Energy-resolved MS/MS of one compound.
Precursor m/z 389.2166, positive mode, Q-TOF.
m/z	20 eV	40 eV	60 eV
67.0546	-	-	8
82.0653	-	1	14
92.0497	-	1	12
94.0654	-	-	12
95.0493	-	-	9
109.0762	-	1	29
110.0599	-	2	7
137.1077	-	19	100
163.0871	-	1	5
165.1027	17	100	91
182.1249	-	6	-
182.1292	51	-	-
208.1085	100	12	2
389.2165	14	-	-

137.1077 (C8H13N2+) becomes the base peak at high energy, while 208.1085 (C10H14N3O2+) holds that role at low energy.
- Adduct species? [M+H]+
- Can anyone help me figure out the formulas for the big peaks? 208.1085 C10H14N3O2+; 182.1292 C9H16N3O+; 165.1027 C9H13N2O+; 137.1077 C8H13N2+; 109.0762 C6H9N2+
- Which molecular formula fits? C18H27F3N4O2
- Enter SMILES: CCc1n[nH]c(=O)c(CNC(=O)NC(C2CCCCC2)C(F)(F)F)c1CC
- Name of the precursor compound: 1-(1-cyclohexyl-2,2,2-trifluoroethyl)-3-[(5,6-diethyl-3-oxo-2,3-dihydropyridazin-4-yl)methyl]urea
